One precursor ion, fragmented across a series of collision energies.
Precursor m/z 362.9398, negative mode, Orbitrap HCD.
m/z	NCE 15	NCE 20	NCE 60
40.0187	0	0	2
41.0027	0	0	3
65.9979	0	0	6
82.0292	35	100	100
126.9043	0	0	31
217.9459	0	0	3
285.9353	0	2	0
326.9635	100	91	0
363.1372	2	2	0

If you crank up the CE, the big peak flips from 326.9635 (C11H8IN2O2-) to 82.0292 (C4H4NO-).
1. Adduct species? [M+Cl]-
2. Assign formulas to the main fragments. 326.9635 C11H8IN2O2-, 82.0292 C4H4NO-
3. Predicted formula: C11H9IN2O2
4. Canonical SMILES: C(=O)(Nc1ccc(I)cc1)c1cnoc1C
